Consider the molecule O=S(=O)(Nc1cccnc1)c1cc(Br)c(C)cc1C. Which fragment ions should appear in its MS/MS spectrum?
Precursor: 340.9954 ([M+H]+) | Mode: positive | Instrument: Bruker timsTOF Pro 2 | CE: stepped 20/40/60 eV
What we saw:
STRONG: 94.053; 340.996. MEDIUM: 67.042; 93.044.
Ion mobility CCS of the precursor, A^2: 170.8
